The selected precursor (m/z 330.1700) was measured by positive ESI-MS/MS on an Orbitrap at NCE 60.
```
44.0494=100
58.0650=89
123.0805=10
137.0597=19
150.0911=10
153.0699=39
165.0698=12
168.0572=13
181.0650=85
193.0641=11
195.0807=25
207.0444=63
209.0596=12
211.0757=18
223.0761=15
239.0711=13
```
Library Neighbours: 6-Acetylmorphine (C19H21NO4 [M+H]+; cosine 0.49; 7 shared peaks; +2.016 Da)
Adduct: [M+H]+
Neutral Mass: 329.1627
Candidate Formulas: C19H23NO4 (0.0 ppm), C12H29ClN3O3P (-2.4 ppm), C13H29Cl2N3O2 (-2.9 ppm), C12H20F5N5 (-3.5 ppm), C14H23F4NO3 (+4.0 ppm); 18 CHNOPSFCl formulas within 5 ppm
Formula: C19H23NO4
Rdbe: 9
Name: Sinomenine
Smiles: COC1=CC2C3Cc4ccc(OC)c(O)c4C2(CCN3C)CC1=O
